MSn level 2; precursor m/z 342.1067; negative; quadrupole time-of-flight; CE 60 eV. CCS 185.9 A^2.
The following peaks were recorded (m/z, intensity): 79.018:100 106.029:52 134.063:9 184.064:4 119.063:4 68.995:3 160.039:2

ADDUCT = [M-H]-
FORMULA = C15H16F3N3O3
GROUPS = amide, nitrile, piperidine, furan, trifluoromethyl
SMILES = CC(=O)N1CC(NC(=O)c2cc(C#N)oc2C)CCC1C(F)(F)F
